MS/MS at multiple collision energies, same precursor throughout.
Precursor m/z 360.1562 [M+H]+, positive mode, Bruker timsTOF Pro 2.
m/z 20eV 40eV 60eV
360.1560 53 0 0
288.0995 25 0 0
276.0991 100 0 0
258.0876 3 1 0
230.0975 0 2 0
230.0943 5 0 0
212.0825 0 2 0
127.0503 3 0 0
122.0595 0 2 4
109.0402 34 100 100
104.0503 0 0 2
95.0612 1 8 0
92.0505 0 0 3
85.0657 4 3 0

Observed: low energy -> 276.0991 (C13H14N3O4+) base peak; high energy -> 109.0402 (C5H5N2O+) base peak.
- Which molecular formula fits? C18H21N3O5
- What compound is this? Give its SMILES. Cc1cc(C(=O)Nc2cccc(OCC(=O)O)c2)n(C2CCOCC2)n1
